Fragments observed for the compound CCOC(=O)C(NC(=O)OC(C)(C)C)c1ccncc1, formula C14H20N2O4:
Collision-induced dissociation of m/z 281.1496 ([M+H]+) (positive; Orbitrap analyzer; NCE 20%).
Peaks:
179.045 (100) C8H7N2O3+
161.035 (9) C8H5N2O2+
225.087 (9) C10H13N2O4+
135.055 (6) C7H7N2O+
107.060 (5) C6H7N2+
151.050 (4) C7H7N2O2+
